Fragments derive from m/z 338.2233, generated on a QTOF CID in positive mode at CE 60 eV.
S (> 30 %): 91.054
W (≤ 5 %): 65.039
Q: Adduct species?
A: [M+H]+
Q: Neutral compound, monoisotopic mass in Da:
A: 337.2154
Q: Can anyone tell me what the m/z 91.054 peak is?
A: C7H7+
Q: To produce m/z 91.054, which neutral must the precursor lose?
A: C14H21N3O
Q: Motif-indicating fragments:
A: 91.054 = benzyl/tropylium
Q: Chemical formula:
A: C21H27N3O
Q: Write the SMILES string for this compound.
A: N#CC1(C(=O)NC2CC3CCC(C2)N3Cc2ccccc2)CCCC1
